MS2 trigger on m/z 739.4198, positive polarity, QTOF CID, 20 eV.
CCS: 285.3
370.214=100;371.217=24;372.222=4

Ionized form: [2M+H]+. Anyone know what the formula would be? C21H27N3O3. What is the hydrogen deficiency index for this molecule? 10. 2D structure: C1COCCN1C(=O)c1cccc(NC(=O)c2cc(C)n(CC)c2C)c1C.
